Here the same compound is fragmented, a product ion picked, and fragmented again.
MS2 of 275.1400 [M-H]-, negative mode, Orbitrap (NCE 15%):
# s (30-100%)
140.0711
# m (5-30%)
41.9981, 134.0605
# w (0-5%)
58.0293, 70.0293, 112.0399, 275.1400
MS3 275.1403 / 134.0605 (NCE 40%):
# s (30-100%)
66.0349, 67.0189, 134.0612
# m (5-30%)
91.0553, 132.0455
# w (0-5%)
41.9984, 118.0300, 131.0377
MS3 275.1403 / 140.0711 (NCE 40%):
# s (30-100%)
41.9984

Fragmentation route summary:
C15H19N2O3-, minus C7H11NO2 gives C8H8NO-
C15H19N2O3-, minus C8H9NO gives C7H10NO2-
1. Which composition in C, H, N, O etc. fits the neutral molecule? C15H20N2O3
2. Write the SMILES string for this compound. O=C(NCCC1(O)CCC1)Nc1cccc2c1CCO2
